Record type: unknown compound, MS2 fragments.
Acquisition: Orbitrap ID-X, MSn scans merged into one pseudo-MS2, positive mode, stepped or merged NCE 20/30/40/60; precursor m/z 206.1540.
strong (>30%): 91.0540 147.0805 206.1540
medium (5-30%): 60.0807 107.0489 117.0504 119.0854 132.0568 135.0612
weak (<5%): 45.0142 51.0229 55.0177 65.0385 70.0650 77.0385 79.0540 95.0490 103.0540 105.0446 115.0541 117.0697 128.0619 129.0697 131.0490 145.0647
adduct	[M+H]+
formula	C13H19NO
smiles	CCCNC1CCc2c(O)cccc2C1
